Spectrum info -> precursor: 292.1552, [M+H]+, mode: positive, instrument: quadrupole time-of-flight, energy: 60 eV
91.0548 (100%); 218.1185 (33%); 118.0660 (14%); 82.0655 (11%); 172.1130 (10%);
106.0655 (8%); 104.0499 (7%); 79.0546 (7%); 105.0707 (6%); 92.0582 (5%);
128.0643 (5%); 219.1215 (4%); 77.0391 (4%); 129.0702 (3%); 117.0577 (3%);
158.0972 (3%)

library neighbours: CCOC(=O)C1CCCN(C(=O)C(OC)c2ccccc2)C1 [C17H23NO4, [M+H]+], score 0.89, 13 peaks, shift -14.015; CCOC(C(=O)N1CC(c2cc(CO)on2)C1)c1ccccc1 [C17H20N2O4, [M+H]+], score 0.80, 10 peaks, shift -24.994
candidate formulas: C9H18F5N5 (-1.1 ppm), C16H21NO4 (+3.0 ppm), C14H23F2NOS (+3.7 ppm), C11H22ClN5O2 (+5.9 ppm); 18 CHNOPSFCl formulas within 10 ppm
formula: C16H21NO4
fragments: 218.1185 C13H16NO2+; 118.0660 C8H8N+; 91.0548 C7H7+
smiles: CCOC(C(=O)N1CCC(C(=O)O)CC1)c1ccccc1
name: 1-(2-ethoxy-2-phenylacetyl)piperidine-4-carboxylic acid
